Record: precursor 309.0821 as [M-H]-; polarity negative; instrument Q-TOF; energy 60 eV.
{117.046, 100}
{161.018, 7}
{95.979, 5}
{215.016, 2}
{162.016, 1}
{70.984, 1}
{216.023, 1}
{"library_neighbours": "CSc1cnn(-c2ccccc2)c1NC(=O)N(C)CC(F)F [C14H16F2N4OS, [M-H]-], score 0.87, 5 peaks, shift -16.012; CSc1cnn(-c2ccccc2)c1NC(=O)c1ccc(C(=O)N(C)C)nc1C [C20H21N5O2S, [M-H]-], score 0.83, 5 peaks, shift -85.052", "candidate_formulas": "C16H14N4OS (+1.8 ppm), C13H15FN4O2S (-1.9 ppm), C10H16ClF5N2O (+7.2 ppm), C16H11FN4O2 (+8.9 ppm); 59 CHNOPSFCl formulas within 10 ppm", "formula": "C16H14N4OS", "smiles": "CSc1cnn(-c2ccccc2)c1NC(=O)c1cccnc1"}
